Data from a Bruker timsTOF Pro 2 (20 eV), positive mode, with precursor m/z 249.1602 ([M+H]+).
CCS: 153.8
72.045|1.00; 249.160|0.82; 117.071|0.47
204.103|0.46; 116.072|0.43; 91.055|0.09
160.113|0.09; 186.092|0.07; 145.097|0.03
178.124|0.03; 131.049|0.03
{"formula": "C14H20N2O2", "fragments": "204.103 C12H14NO2+; 117.071 C9H9+; 116.072 C5H10NO2+; 91.055 C7H7+; 72.045 C3H6NO+", "smiles": "CN(C)C(=O)N1CCOC(Cc2ccccc2)C1"}
